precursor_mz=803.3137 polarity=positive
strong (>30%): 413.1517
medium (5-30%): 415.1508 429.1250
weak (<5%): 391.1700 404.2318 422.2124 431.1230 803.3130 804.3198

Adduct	[2M+Na]+
Neutral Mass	390.1613
Formula	C20H26N2O4S
Instrument	Bruker timsTOF Pro 2
Collision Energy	20/40/60 eV combined
Ccs	279.4
